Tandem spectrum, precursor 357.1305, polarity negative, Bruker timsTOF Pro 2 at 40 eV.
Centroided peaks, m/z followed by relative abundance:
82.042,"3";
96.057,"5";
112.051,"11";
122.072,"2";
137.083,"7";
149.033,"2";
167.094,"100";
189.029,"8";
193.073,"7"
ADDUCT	[M-H]-
NEUTRAL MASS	358.1365
PRECURSOR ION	C14H16F3N6O2-
FORMULA	C14H17F3N6O2
GROUPS	amide; pyrazole; trifluoromethyl
SMILES	Cc1n[nH]c(C2OCCC2NC(=O)Cn2cc(C)c(C(F)(F)F)n2)n1
